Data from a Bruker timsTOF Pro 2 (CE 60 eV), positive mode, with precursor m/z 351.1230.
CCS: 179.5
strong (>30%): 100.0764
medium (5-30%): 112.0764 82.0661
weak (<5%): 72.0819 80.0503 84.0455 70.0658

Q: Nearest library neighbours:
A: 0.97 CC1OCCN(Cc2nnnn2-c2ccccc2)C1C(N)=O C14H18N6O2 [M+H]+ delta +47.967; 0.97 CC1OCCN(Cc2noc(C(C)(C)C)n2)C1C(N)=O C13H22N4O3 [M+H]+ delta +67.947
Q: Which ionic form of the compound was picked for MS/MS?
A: [M+H]+
Q: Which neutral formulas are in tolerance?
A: C19H20F2O2S (+1.5 ppm), C16H19ClN4O3 (+3.3 ppm), C14H15FN6O4 (+5.3 ppm), C12H25F2O5PS (+8.2 ppm), C9H24FN4O5PS (-9.1 ppm); 102 CHNOPSFCl formulas within 10 ppm
Q: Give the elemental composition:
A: C16H19ClN4O3
Q: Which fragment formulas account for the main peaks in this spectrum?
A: 112.0764 C6H10NO+; 100.0764 C5H10NO+; 82.0661 C5H8N+; 72.0819 C4H10N+
Q: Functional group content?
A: amide, tertiary amine, benzene ring, morpholine, aryl chloride
Q: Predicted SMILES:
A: CC1OCCN(CCc2nc(-c3cccc(Cl)c3)no2)C1C(N)=O
Q: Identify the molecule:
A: (2R,3S)-4-{2-[3-(3-chlorophenyl)-1,2,4-oxadiazol-5-yl]ethyl}-2-methylmorpholine-3-carboxamide
